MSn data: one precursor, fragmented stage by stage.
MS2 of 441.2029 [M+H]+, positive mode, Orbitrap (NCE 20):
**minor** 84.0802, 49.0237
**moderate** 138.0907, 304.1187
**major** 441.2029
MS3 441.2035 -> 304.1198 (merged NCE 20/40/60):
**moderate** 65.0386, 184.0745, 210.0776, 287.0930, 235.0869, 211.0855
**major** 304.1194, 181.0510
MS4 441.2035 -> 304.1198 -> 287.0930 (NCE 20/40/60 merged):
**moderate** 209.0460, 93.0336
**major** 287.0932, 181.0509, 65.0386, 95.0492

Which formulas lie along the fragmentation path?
C25H25N6O2+ -(C8H11NO)-> C17H14N5O+ -(H3N)-> C17H11N4O+
1. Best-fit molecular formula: C25H24N6O2
2. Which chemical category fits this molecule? Benzenoids > Benzene and substituted derivatives > Diphenylethers
3. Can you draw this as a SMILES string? C=CC(=O)N1CCCC(n2nc(-c3ccc(Oc4ccccc4)cc3)c3c(N)ncnc32)C1
4. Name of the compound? Ibrutinib
